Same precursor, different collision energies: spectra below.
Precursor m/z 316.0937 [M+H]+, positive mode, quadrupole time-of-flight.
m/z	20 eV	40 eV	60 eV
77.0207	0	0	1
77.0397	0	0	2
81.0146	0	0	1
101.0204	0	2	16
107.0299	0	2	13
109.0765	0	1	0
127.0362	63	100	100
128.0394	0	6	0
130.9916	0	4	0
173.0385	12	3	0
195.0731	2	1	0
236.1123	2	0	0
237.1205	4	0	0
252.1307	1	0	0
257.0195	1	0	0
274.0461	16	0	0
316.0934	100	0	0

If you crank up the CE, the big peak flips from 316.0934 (C13H16F2N3O2S+) to 127.0362 (C7H5F2+).
Q: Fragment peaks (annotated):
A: 274.0461 C10H10F2N3O2S+, 173.0385 C6H9N2O2S+, 127.0362 C7H5F2+
Q: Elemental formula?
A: C13H15F2N3O2S
Q: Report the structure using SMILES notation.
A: CC(C)n1cnc(S(=O)(=O)NCc2cc(F)ccc2F)c1
